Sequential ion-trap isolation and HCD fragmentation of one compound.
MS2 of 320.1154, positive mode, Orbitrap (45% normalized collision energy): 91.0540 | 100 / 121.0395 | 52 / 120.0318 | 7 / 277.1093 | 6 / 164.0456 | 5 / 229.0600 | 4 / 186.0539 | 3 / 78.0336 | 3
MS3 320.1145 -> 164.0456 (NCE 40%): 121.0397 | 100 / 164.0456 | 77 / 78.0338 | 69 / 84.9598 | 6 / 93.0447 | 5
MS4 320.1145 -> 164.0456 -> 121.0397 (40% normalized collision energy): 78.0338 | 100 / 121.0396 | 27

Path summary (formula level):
C17H14N5O2+ -(C10H8N2)-> C7H6N3O2+ -(CHNO)-> C6H5N2O+
1. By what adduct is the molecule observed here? [M+H]+
2. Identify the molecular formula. C17H13N5O2
3. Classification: Ethers
4. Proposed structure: c1(=O)nc(Oc2cnn(Cc3ccccc3)c2)[nH]c2cnccc12
